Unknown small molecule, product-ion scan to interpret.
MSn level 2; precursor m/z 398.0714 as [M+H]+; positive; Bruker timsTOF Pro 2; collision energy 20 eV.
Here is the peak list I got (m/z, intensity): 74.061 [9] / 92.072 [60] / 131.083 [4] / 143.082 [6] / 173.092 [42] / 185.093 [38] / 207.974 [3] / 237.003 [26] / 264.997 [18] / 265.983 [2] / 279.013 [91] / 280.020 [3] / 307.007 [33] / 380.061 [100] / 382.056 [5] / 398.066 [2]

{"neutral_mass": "397.0637", "precursor_ion": "C16H21BrN3O4+", "fragments": "380.061 C16H19BrN3O3+; 279.013 C12H12BrN2O+; 185.093 C8H13N2O3+; 173.092 C7H13N2O3+; 92.072 C3H10NO2+", "neutral_losses": "H2O (water) to 380.061", "formula": "C16H20BrN3O4", "rdbe": "8", "groups": "amide; alcohol; benzene ring; indole; aryl bromide", "smiles": "CC(=O)NC(Cc1c[nH]c2ccc(Br)cc12)C(=O)NC(CO)CO"}
